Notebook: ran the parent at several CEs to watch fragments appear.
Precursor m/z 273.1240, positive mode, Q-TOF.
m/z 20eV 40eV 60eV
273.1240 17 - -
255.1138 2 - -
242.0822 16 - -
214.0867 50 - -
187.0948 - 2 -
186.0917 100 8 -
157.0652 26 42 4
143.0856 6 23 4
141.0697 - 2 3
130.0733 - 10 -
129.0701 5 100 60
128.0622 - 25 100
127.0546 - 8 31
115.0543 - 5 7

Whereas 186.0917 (C12H12NO+) is the most intense fragment under gentle conditions, 128.0622 (C10H8+) prevails under harsh ones.
- Adduct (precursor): [M+H]+
- Main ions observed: 242.0822 C14H12NO3+, 214.0867 C13H12NO2+, 186.0917 C12H12NO+, 157.0652 C11H9O+, 143.0856 C11H11+, 129.0701 C10H9+, 128.0622 C10H8+, 127.0546 C10H7+
- Molecular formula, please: C15H16N2O3
- Give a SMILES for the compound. CNC(=O)CN1C(=O)CC2(CCc3ccccc32)C1=O
